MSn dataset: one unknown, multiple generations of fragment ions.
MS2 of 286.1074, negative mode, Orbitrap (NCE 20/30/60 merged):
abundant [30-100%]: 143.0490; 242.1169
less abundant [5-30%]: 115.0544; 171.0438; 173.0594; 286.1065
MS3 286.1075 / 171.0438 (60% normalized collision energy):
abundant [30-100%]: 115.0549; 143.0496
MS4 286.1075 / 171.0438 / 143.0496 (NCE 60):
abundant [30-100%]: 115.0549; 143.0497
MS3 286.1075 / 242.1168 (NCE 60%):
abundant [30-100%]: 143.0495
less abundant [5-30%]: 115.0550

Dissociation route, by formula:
C16H16NO4-, minus C5H9NO2 gives C11H7O2-, minus CO gives C10H7O-
C16H16NO4-, minus CO2 gives C15H16NO2-
Adduct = [M-H]-
Formula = C16H17NO4
Smiles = CC(C)C(NC(=O)c1cc2ccccc2cc1O)C(=O)O
